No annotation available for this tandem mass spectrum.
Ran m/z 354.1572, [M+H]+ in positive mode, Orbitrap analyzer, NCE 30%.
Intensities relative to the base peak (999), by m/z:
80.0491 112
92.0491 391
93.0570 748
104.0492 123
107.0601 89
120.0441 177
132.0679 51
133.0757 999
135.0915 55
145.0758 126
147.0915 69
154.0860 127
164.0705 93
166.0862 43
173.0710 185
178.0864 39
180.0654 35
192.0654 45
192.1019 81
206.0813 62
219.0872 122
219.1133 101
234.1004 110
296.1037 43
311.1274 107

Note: [M+H]+ assumed; M = 354.1572 - 1.0073 = 353.1499 Da.
Against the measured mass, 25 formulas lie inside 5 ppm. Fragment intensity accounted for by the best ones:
C15H20FN5O4 0.0 ppm, 100%
C13H22F3N5OS +0.6 ppm, 83%
C16H24N3O4P -1.5 ppm, 97%
C17H24ClN3O3 -2.0 ppm, 97%
C18H19N5O3 +3.2 ppm, 100%
Coverage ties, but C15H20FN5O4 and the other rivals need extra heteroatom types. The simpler C18H19N5O3 is right (+3.2 ppm; RDBE 12).
Explaining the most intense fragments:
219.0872 C10H11N4O2+, loss of C8H9NO
180.0654 C9H10NO3+, loss of C9H10N4
164.0705 C9H10NO2+, loss of C9H10N4O
154.0860 C8H12NO2+, loss of C10H8N4O
120.0441 C7H6NO+, loss of C11H14N4O2
104.0492 C7H6N+, loss of C11H14N4O3
93.0570 C6H7N+, loss of C12H13N4O3
92.0491 C6H6N+, loss of C12H14N4O3
80.0491 C5H6N+, loss of C13H14N4O3
Fragment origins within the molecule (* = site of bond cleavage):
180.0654 *C(=O)Nc1cc(OC)cc(OC)c1
154.0860 *Nc1cc(OC)cc(OC)c1
93.0570 *Cc1ccncc1
92.0491 *Cc1ccncc1
Spectrum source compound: COc1cc(NC(=O)c2nnn(Cc3ccncc3)c2C)cc(OC)c1, C18H19N5O3.
